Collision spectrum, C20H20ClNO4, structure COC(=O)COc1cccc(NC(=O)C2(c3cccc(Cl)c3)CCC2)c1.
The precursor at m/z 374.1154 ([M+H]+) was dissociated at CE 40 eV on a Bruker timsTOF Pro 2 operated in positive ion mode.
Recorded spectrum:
large, > 30 %: [129.070 [C10H9+],130.078 [C10H10+],137.016 [C8H6Cl+],165.047 [C10H10Cl+]]
medium, 5–30 %: [115.054 [C9H7+],116.062 [C9H8+],122.060 [C7H8NO+],125.016 [C7H6Cl+],151.031 [C9H8Cl+]]
small, ≤ 5 %: [92.050 [C6H6N+],94.065 [C6H8N+],181.073 [C9H11NO3+]]
CCS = 189.4
